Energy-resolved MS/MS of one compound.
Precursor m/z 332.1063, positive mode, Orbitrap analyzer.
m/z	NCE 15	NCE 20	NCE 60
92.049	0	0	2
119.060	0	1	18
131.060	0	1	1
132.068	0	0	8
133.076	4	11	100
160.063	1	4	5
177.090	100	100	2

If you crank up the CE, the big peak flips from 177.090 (C9H11N3O+) to 133.076 (C8H9N2+).
ADDUCT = [M+H]+
FRAGMENTS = 177.090 C9H11N3O+, 133.076 C8H9N2+, 119.060 C7H7N2+
FORMULA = C16H17N3O3S
SMILES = Cc1ccc(S(=O)(=O)N2c3ccccc3NCC2C(N)=O)cc1
